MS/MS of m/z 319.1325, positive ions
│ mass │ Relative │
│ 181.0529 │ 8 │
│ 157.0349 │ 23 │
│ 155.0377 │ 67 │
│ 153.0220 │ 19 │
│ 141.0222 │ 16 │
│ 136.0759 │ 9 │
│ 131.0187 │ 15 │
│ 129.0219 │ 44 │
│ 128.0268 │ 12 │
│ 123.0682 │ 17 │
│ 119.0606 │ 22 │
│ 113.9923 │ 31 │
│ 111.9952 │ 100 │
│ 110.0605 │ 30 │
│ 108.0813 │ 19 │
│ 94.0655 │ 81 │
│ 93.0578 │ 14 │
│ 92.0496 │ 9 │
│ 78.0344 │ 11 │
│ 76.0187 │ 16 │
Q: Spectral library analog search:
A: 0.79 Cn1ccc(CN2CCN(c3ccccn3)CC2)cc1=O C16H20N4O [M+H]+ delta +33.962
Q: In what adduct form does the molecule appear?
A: [M+H]+
Q: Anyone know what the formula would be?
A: C16H19ClN4O
Q: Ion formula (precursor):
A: C16H20ClN4O+
Q: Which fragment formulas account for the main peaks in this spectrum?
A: 155.0377 C7H8ClN2+, 111.9952 C5H3ClN+, 94.0655 C6H8N+
Q: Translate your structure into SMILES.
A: Cn1ccc(CN2CCN(c3ccc(Cl)cn3)CC2)cc1=O
Q: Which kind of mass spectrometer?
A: Bruker timsTOF Pro 2
Q: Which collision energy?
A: 60 eV
Q: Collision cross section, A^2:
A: 173.8
